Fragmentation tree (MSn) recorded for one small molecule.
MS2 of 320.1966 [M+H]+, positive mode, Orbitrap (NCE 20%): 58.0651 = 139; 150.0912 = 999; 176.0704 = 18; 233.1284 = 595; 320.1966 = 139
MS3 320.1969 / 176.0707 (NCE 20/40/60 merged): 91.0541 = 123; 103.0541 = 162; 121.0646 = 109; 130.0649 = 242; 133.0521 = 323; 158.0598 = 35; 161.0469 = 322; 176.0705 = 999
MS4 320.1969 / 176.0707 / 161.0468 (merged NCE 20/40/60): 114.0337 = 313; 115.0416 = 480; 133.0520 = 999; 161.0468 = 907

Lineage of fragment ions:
C17H26N3O3+, minus C7H16N2O gives C10H10NO2+, minus CH3 gives C9H7NO2+
FORMULA: C17H25N3O3
SMILES: COc1ccccc1C(CNC(=O)NC1CC1)N1CCOCC1
